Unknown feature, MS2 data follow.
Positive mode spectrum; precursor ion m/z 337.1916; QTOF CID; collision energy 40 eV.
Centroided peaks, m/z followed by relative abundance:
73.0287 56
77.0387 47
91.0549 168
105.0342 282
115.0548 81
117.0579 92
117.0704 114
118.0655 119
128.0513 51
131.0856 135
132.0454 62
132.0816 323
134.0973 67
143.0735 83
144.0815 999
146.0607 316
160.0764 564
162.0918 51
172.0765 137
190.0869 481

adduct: [M+H]+
formula: C21H24N2O2
smiles: O=C(NCC1CC1c1ccccc1)c1ccccc1N1CCOCC1
